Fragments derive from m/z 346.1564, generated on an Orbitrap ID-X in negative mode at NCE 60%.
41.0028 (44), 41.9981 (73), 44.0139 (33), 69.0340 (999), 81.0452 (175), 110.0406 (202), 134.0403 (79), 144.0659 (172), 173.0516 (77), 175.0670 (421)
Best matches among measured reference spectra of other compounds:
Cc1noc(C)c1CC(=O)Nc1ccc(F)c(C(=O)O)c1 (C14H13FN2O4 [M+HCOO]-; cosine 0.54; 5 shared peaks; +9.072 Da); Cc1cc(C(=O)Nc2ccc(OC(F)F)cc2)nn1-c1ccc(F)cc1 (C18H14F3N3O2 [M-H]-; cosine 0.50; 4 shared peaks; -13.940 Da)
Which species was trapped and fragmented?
[M-H]-
What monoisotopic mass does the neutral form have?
347.1645
Write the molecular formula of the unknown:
C18H22FN3O3
Top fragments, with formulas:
175.0670 C10H8FN2-, 173.0516 C10H6FN2-, 144.0659 C6H10NO3-, 81.0452 C4H5N2-, 69.0340 C4H5O-, 44.0139 CH2NO-, 41.9981 CNO-, 41.0028 C2HO-
Which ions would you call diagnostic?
41.9981 = cyanate
Structure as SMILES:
Cc1c(C(C)NC(=O)C2(O)CCOCC2)cnn1-c1ccc(F)cc1
